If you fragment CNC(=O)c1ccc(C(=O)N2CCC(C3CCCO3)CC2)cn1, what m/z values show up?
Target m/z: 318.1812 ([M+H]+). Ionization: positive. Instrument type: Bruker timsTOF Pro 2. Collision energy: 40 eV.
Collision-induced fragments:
71.050 7 C4H7O+
93.070 3 C7H9+
95.086 6 C7H11+
96.081 4 C6H10N+
106.029 5 C6H4NO+
119.061 6 C7H7N2+
121.102 3 C9H13+
138.128 100 C9H16N+
147.056 7 C8H7N2O+
152.108 3 C9H14NO+
154.123 9 C9H16NO+
163.051 14 C8H7N2O2+
164.107 5 C10H14NO+
182.118 87 C10H16NO2+
259.145 11 C15H19N2O2+
300.171 63 C17H22N3O2+
Ion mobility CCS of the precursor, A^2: 185.4
